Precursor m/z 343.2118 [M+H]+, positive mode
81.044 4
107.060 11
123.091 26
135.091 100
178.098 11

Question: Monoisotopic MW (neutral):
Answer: 342.2056
Question: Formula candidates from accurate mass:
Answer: C16H30ClF3N2 (-1.3 ppm), C12H23FN10O (+1.4 ppm), C16H32F2O3S (+1.5 ppm), C19H26N4O2 (-3.1 ppm), C13H31ClN4O4 (+3.3 ppm); 19 CHNOPSFCl formulas within 5 ppm
Question: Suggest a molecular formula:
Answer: C19H26N4O2
Question: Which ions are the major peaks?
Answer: 178.098 C9H12N3O+, 135.091 C8H11N2+, 123.091 C7H11N2+, 107.060 C6H7N2+, 81.044 C4H5N2+
Question: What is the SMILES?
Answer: CCCCOc1ccc(NC(=O)NCc2cnn3c2CCCC3)cc1
Question: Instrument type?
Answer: Orbitrap ID-X
Question: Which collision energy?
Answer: NCE 60%
